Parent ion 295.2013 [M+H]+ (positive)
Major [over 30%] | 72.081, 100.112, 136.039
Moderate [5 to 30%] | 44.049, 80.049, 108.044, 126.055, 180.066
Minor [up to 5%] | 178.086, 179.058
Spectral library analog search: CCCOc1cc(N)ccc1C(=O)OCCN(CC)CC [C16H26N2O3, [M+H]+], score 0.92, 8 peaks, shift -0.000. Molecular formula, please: C16H26N2O3. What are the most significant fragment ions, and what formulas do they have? 180.066 C9H10NO3+, 136.039 C7H6NO2+, 100.112 C6H14N+, 72.081 C4H10N+, 44.049 C2H6N+. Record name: proparacaine. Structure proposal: CCCOc1ccc(C(=O)OCCN(CC)CC)cc1N. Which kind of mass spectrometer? Orbitrap ID-X. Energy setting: 60% (normalized).
